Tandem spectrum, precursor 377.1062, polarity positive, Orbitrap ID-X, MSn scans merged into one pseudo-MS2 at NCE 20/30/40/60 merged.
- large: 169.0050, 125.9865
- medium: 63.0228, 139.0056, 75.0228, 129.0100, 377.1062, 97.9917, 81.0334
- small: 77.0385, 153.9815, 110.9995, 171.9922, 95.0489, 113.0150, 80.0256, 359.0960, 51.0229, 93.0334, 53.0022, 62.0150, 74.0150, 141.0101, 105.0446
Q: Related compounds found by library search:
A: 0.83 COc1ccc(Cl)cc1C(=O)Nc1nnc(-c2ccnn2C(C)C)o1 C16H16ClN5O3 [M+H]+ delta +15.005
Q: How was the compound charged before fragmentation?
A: [M+H]+
Q: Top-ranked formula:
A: C19H18ClFN2O3
Q: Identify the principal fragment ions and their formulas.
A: 169.0050 C8H6ClO2+; 129.0100 C6H6ClO+; 125.9865 C6H3ClO+; 75.0228 C6H3+; 63.0228 C5H3+
Q: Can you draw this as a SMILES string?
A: COc1ccc(Cl)cc1C(=O)NCC1CC(=O)N(c2ccc(F)cc2)C1
